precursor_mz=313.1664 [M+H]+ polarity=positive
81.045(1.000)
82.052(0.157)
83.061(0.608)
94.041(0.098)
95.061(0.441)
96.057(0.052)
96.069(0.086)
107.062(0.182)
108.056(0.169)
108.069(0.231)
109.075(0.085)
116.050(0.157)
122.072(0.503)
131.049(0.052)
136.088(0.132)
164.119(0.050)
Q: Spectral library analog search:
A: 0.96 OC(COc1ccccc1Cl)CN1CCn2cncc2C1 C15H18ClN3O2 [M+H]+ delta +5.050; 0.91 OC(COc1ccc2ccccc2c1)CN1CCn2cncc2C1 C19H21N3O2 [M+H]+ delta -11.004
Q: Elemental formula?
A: C17H20N4O2
Q: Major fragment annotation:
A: 122.072 C6H8N3+, 108.069 C6H8N2+, 95.061 C5H7N2+, 83.061 C4H7N2+, 81.045 C4H5N2+
Q: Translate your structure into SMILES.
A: N#CCc1ccc(OCC(O)CN2CCn3cncc3C2)cc1
Q: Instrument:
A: Bruker timsTOF Pro 2
Q: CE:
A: 60 eV
Q: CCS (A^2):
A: 164.3
